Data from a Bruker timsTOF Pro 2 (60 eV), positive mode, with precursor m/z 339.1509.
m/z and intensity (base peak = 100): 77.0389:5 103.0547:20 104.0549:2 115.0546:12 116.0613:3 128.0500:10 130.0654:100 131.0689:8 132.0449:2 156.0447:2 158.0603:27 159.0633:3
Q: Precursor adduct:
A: [M+H]+
Q: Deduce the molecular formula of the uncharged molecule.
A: C20H19FN2O2
Q: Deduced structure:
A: O=c1[nH]c2ccccc2cc1CN1CCOC(c2ccccc2F)C1
